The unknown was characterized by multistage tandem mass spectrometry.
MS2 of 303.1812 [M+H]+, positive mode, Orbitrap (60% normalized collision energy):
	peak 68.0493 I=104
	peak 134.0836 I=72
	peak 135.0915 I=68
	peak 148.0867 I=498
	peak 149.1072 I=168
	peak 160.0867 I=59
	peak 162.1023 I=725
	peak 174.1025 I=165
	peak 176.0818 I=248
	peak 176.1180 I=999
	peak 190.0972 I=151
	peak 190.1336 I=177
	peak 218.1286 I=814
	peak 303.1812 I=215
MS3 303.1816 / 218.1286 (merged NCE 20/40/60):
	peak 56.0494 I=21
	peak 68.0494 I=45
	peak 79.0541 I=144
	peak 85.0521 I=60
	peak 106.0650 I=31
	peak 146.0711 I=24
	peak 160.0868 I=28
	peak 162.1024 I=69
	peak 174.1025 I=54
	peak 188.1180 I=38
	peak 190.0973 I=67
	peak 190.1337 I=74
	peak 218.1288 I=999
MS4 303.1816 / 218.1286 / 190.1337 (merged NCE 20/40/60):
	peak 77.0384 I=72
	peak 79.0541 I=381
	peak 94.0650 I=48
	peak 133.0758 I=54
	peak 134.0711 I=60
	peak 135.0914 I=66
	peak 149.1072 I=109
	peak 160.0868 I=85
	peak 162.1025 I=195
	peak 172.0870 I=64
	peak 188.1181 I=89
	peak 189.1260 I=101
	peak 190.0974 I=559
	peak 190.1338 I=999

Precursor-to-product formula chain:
C16H23N4O2+, minus C4H7NO gives C12H16N3O+, minus CO gives C11H16N3+
Question: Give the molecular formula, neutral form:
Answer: C16H22N4O2
Question: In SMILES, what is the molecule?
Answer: O=C(NC1CC1)C1CN(c2ncnc3c2CCCC3)CCO1
Question: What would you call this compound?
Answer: N-cyclopropyl-4-(5,6,7,8-tetrahydroquinazolin-4-yl)morpholine-2-carboxamide
